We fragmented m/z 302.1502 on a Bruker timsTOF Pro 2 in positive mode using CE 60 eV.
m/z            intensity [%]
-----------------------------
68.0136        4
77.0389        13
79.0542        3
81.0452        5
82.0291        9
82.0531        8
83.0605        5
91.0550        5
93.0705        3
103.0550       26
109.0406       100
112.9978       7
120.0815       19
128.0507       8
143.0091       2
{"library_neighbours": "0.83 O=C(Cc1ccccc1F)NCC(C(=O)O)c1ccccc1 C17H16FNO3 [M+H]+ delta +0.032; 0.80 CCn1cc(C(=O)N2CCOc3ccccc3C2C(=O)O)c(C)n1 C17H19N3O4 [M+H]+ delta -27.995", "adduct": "[M+H]+", "neutral_mass": "301.1426", "candidate_formulas": "C16H19N3O3 (+0.9 ppm), C9H25ClN5O2P (-1.7 ppm), C10H20N7O2P (+4.4 ppm), C16H22ClF2N (+6.8 ppm); 31 CHNOPSFCl formulas within 10 ppm", "formula": "C16H19N3O3", "fragments": "128.0507 C9H6N+; 120.0815 C8H10N+; 109.0406 C5H5N2O+; 103.0550 C8H7+; 91.0550 C7H7+; 82.0531 C4H6N2+; 82.0291 C4H4NO+; 77.0389 C6H5+", "smiles": "CCOC(=O)C(Cc1ccccc1)NC(=O)c1cn[nH]c1C"}
